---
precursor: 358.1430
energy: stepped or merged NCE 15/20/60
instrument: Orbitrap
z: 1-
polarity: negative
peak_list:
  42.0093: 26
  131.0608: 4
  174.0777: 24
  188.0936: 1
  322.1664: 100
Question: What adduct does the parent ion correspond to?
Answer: [M+Cl]-
Question: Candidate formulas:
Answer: C17H25NO5 (+1.0 ppm), C18H29NS2 (-1.7 ppm), C14H26FNO6 (-2.5 ppm), C18H21N5O (-3.1 ppm), C12H26ClN5O3 (+3.7 ppm); 11 CHNOPSFCl formulas within 5 ppm
Question: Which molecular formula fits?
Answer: C18H21N5O
Question: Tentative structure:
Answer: Cc1ccc(-n2nnnc2NCC(O)c2cc(C)cc(C)c2)cc1
